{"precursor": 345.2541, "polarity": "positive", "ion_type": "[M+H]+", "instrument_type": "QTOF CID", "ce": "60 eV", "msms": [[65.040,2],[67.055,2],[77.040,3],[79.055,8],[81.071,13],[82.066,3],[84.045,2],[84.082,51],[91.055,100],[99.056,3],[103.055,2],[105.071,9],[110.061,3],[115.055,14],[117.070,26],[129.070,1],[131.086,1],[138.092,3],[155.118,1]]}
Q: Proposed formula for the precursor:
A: C21H33N2O2+
Q: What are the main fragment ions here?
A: 117.070 C9H9+; 115.055 C9H7+; 91.055 C7H7+; 84.082 C5H10N+; 81.071 C6H9+
Q: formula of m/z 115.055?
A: C9H7+
Q: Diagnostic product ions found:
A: 84.082 = tetrahydropyridinium (piperidine type); 77.040 = phenyl
Q: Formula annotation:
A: C21H32N2O2
Q: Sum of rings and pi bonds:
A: 7
Q: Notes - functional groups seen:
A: amide, methoxy, secondary amine, benzene ring, piperidine
Q: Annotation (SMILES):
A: COCCC(=O)N1CCC(NC2CCC(C)(c3ccccc3)C2)CC1
Q: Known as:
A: 3-methoxy-1-{4-[(3-methyl-3-phenylcyclopentyl)amino]piperidin-1-yl}propan-1-one
